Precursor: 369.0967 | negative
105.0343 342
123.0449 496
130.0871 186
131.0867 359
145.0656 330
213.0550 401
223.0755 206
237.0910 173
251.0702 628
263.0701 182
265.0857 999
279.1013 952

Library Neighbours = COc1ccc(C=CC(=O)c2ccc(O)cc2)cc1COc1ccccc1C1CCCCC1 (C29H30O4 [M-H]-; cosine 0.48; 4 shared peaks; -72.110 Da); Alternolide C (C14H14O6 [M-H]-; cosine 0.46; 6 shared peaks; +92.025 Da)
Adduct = [M-H]-
Formula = C20H18O7
Class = Depsides and depsidones
Groups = carboxylic acid; lactone; phenol; benzene ring
Name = aspergillusidone A
Smiles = CC=C(C)c1c2c(c(C)c(O)c1C(=O)O)OC(=O)c1c(C)cc(O)cc1O2
Instrument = Orbitrap ID-X
Collision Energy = NCE 60%
